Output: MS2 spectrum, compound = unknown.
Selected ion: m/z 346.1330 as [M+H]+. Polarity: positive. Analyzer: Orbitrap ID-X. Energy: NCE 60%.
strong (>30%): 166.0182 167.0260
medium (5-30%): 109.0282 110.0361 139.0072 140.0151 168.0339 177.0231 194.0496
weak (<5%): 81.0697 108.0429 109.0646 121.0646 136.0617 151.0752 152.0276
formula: C16H19N5O2S
groups: aniline nitrogen, thioether, benzene ring, imidazole, pyrimidine
smiles: CCCOc1ccc(OCCSc2nc3ncnc(N)c3[nH]2)cc1
